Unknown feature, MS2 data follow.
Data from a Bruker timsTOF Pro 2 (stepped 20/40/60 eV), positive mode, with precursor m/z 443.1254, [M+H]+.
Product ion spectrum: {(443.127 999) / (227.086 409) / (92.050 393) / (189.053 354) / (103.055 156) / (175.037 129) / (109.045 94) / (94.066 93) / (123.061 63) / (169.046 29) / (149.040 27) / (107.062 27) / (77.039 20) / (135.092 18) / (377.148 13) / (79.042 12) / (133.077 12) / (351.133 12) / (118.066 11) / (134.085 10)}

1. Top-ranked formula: C20H21F3N2O4S
2. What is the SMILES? O=C(CCc1ccccc1OC(F)(F)F)N(Cc1cccnc1)C1CCS(=O)(=O)C1
